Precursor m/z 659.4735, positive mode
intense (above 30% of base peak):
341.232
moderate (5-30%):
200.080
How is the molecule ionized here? [2M+Na]+
Chemical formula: C18H30N4O
Candidate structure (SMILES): CC(C)C1CN(C(=O)NCc2cn3c(n2)CCCC3)C1C(C)C
MS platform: Bruker timsTOF Pro 2
Collision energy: 40 eV
Collision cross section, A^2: 265.5
